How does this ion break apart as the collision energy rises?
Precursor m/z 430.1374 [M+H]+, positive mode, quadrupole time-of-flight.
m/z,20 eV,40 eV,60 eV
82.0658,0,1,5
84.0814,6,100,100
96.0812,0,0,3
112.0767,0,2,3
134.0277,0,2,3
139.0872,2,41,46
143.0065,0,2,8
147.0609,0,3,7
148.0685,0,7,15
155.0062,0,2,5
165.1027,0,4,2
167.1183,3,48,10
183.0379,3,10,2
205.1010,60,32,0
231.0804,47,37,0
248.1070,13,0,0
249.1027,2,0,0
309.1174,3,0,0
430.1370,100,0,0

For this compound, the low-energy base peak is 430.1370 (C19H26ClFN3O3S+) and the high-energy base peak is 84.0814 (C5H10N+).
Which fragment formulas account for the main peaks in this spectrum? 167.1183 C9H15N2O+, 148.0685 C10H9F+, 84.0814 C5H10N+
What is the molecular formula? C19H25ClFN3O3S
Propose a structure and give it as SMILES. O=C(NCC1(c2ccc(F)cc2Cl)CC1)N1CCCC(N2CCCS2(=O)=O)C1
